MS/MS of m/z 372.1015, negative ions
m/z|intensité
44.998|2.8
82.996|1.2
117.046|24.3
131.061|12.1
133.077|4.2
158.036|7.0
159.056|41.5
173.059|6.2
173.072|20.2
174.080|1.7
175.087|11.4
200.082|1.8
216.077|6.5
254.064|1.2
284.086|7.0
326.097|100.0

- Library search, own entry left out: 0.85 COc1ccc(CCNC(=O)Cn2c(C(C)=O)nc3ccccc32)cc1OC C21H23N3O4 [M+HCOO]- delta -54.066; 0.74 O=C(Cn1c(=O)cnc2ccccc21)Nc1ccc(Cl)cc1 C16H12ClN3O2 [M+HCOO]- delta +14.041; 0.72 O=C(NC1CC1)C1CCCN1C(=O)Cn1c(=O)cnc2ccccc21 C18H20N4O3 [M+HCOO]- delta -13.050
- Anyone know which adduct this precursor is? [M+HCOO]-
- What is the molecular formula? C17H17N3O2S
- Which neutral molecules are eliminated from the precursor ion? CH2O2 (formic acid from the adduct) to 326.097
- Functional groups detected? amide; benzene ring; thiophene
- Molecular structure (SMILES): CC(=O)Nc1ccc(C2=NN(C(C)=O)C(c3cccs3)C2)cc1
- MS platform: Orbitrap ID-X, MSn scans merged into one pseudo-MS2
- Energy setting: stepped or merged NCE 15/20/40/60
